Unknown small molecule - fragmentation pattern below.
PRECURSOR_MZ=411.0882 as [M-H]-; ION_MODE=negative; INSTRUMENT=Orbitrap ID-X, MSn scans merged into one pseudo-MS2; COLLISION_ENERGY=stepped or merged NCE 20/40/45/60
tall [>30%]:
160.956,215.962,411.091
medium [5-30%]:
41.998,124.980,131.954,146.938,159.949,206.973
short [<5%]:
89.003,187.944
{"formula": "C19H22Cl2N2O4", "groups": "amide; tertiary amine; benzene ring; morpholine; furan; aryl chloride", "smiles": "CCOc1c(Cl)cc(C(=O)NCC(c2ccco2)N2CCOCC2)cc1Cl"}
